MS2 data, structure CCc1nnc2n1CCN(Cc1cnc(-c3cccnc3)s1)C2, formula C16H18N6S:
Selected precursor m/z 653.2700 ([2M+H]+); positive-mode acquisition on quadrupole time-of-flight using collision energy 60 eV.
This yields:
125.0957 4 C6H11N3+
151.0990 5 C7H11N4+
165.1142 5 C8H13N4+
175.0331 18 C9H7N2S+
327.1391 100 C16H19N6S+
